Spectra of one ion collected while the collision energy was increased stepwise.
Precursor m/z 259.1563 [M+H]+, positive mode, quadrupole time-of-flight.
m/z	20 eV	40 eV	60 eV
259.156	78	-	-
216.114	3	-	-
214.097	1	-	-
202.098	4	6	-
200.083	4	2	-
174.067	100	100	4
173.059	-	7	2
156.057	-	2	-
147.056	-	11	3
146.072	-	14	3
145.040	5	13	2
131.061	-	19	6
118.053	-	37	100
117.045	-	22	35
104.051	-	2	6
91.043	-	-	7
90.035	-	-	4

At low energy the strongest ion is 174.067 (C9H8N3O+), but at high energy 118.053 (C7H6N2+) outgrows it.
1. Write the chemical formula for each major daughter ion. 174.067 C9H8N3O+, 147.056 C8H7N2O+, 146.072 C8H8N3+, 145.040 C8H5N2O+, 118.053 C7H6N2+, 117.045 C7H5N2+
2. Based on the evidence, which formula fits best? C14H18N4O
3. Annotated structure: CN(C)CC1CN(C(=O)c2cnc3cc[nH]c3c2)C1
4. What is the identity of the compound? dimethyl[(1-{1H-pyrrolo[3,2-b]pyridine-6-carbonyl}azetidin-3-yl)methyl]amine
